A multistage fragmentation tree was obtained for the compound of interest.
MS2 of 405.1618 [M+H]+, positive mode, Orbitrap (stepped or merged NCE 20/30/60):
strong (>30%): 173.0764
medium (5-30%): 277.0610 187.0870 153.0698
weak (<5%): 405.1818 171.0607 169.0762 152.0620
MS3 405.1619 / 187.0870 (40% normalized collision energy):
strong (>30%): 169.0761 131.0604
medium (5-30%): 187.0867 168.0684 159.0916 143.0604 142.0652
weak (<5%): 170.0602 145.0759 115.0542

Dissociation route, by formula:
C24H22FN2O3+, minus C13H11FO2 gives C11H11N2O+
formula: C24H21FN2O3
smiles: c1cc(C#N)cc(NC(=O)C(C)c2ccc(F)c3ccccc23)c1CCCC(=O)O
name: ONO-AE3-208
